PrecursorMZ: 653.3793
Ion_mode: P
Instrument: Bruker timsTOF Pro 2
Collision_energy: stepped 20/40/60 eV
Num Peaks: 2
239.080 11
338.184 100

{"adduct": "[2M+Na]+", "formula": "C18H25N3O2", "fragments": "338.184 C18H25N3NaO2+, 239.080 C12H12N2NaO2+", "smiles": "C=C(C)CN(CC)C(=O)NCCN1CCc2ccccc2C1=O"}
